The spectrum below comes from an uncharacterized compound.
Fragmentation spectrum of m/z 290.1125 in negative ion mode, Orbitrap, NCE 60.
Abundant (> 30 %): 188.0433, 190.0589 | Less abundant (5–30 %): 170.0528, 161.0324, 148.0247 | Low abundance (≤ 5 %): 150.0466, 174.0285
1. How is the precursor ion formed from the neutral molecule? [M-H]-
2. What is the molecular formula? C12H16F3N3O2
3. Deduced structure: CC(C)(C)OC(=O)N1CCc2c(C(F)(F)F)n[nH]c2C1
